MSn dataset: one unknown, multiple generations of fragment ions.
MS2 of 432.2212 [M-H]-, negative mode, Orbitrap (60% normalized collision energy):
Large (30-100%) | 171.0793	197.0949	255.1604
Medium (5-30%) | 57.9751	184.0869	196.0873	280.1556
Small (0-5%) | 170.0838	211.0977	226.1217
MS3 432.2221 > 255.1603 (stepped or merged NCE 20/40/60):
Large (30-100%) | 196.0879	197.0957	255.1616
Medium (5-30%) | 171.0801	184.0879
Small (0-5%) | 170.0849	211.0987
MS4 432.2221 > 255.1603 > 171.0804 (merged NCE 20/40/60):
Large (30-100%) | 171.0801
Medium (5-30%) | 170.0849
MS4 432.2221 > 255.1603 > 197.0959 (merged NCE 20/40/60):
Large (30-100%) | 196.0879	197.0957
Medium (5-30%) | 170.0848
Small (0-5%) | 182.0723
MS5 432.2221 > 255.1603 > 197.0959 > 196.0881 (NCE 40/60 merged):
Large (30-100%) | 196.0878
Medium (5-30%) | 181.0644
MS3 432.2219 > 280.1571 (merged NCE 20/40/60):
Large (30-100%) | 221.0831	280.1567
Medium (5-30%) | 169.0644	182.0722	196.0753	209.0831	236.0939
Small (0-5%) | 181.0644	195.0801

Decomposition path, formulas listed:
C25H30N5S- -(C10H11NS)-> C15H19N4- -(C5H10N)-> C10H9N3-
C25H30N5S- -(C10H11NS)-> C15H19N4- -(C3H8N)-> C12H11N3- -(H)-> C12H10N3-
{"formula": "C25H31N5S", "name": "3-[4-METHYL-2-(4-METHYLPIPERAZIN-1-YL)QUINOLIN-6-YL]-1-[2-(3-METHYLPHENYL)ETHYL]THIOUREA", "smiles": "Cc1cccc(CCNC(=S)Nc2ccc3nc(N4CCN(C)CC4)cc(C)c3c2)c1"}
